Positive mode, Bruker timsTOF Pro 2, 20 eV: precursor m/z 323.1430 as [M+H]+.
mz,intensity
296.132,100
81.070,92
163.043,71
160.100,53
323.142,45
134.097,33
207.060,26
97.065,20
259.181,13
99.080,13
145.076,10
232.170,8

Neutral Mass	322.1351
Formula	C16H22N2O3S
Rdbe	7
Groups	aniline nitrogen, nitrile, sulfonamide, benzene ring
Smiles	C1(CS(=O)(=O)Nc2ccc(C(C)(C)C#N)cc2)CCCCO1
Name	N-[4-(1-cyano-1-methylethyl)phenyl]-1-(oxan-2-yl)methanesulfonamide
